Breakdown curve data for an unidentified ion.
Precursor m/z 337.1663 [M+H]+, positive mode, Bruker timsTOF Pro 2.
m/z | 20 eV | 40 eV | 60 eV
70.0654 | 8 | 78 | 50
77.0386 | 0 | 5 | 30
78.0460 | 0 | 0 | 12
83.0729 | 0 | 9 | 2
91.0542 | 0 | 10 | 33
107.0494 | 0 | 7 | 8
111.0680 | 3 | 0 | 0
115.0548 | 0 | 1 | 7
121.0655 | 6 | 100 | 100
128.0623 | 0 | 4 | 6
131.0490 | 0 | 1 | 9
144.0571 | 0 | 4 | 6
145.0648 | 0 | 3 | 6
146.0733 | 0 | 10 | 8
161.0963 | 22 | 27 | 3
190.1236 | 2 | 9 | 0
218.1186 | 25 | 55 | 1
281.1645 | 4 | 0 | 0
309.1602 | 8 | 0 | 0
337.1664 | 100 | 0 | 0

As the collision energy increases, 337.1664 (C19H21N4O2+) gives way to 121.0655 (C8H9O+) as the dominant ion.
Question: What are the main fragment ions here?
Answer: 218.1186 C13H16NO2+; 161.0963 C11H13O+; 121.0655 C8H9O+; 91.0542 C7H7+; 78.0460 C6H6+; 77.0386 C6H5+; 70.0654 C4H8N+
Question: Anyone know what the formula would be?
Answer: C19H20N4O2
Question: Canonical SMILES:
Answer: COc1ccc(C2CCCN2C(=O)Cn2nnc3ccccc32)cc1
